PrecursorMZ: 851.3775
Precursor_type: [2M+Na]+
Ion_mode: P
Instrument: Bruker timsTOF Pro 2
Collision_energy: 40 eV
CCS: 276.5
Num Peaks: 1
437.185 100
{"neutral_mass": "414.1943", "formula": "C26H26N2O3"}
